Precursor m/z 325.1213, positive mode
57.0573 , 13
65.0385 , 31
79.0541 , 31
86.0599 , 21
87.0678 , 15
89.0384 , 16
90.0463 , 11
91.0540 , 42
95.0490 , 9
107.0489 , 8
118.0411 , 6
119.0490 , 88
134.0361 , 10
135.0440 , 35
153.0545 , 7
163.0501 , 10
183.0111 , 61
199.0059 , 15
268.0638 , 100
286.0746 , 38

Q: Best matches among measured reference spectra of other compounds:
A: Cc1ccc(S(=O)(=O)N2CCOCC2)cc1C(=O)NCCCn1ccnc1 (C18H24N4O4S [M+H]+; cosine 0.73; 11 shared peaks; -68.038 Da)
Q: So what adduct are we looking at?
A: [M+H]+
Q: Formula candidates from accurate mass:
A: C15H20N2O4S (-1.1 ppm), C9H19F3N2O7 (-1.3 ppm), C10H21ClN6O2S (+1.5 ppm), C16H21FN2S2 (+3.1 ppm), C12H21FN2O5S (-4.6 ppm); 30 CHNOPSFCl formulas within 5 ppm
Q: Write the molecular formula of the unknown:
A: C15H20N2O4S
Q: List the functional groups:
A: amide; sulfonamide; benzene ring; morpholine
Q: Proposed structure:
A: c1(C(=O)NC2CC2)cc(S(=O)(=O)N2CCOCC2)ccc1C
Q: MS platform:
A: Orbitrap ID-X, MSn scans merged into one pseudo-MS2
Q: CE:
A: merged NCE 15/20/40/60
